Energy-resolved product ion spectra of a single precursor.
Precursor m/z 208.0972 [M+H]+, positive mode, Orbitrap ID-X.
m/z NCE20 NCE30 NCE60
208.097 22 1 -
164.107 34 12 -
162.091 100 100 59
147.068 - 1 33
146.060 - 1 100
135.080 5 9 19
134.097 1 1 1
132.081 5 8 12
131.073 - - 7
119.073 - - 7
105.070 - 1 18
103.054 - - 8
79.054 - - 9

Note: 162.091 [C10H12NO+] is the top peak at low CE, replaced by 146.060 [C9H8NO+] once the energy is high.
1. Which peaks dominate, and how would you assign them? 164.107 C10H14NO+, 162.091 C10H12NO+, 147.068 C9H9NO+, 146.060 C9H8NO+, 135.080 C9H11O+, 132.081 C9H10N+, 105.070 C8H9+
2. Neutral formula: C11H13NO3
3. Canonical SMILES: COc1cccc2c1CCNC2C(=O)O
